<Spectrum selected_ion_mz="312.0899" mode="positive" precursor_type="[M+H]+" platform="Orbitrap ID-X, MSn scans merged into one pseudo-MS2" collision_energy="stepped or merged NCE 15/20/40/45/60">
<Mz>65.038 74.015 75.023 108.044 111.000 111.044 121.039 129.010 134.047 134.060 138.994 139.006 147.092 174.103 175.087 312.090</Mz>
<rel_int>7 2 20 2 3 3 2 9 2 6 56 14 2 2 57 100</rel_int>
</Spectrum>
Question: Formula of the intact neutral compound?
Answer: C17H14ClN3O
Question: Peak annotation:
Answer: 138.994 C7H4ClO+, 111.000 C6H4Cl+, 75.023 C6H3+
Question: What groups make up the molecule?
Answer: amide; benzene ring; aryl chloride
Question: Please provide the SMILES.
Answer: Cc1nc2ccc(NC(=O)c3ccc(Cl)cc3)cc2nc1C
